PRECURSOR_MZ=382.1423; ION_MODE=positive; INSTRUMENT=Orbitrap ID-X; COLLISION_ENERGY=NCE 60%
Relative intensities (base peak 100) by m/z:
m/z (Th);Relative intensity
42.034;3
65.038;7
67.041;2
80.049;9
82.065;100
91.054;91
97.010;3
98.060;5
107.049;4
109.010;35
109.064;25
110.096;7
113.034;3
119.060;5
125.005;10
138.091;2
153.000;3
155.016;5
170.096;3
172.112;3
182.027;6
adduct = [M+H]+
formula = C17H23N3O5S
smiles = COCc1ccccc1S(=O)(=O)N1CCC(C2(C)NC(=O)NC2=O)CC1
